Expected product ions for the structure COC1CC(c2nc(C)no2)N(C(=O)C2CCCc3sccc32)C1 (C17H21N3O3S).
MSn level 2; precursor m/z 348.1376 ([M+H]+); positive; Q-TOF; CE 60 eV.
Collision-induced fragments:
68.051 | 2; 77.039 | 3; 91.055 | 6; 93.071 | 4; 97.011 | 24; 100.076 | 6; 103.055 | 15; 122.019 | 3; 135.027 | 11; 137.042 | 100
Collision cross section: 177.7
